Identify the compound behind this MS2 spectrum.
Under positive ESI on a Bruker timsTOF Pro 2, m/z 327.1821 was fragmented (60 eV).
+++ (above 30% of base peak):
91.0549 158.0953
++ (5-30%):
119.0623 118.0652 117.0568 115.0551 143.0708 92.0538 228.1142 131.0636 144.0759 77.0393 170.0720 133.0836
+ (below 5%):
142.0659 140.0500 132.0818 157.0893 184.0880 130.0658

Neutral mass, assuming [M+H]+: 327.1821 - 1.0073 = 326.1748 Da.
Exam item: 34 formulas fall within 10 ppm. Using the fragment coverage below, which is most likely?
C18H22N4O2 +1.7 ppm, 92%
C16H27N2O3P -3.4 ppm, 88%
C15H26N4O2S -8.7 ppm, 90%
C14H18N10 +9.9 ppm, 88%
Equal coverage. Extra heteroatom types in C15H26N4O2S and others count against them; C18H22N4O2 stands (+1.7 ppm, RDBE 10).
Assign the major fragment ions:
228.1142 C13H14N3O+, loss of C5H9NO
184.0880 C11H10N3+, loss of C7H13NO2
170.0720 C10H8N3+, loss of C8H15NO2
91.0549 C7H7+, loss of C11H16N4O2; benzyl/tropylium
77.0393 C6H5+, loss of C12H18N4O2; phenyl
Substructure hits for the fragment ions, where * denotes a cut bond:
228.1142 *C(=O)c1nc(C)n(-c2ccccc2C(C)C)n1
77.0393 *c1ccccc1*
Formula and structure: C18H22N4O2; Cc1nc(C(=O)NC2C3COCC32)nn1-c1ccccc1C(C)C
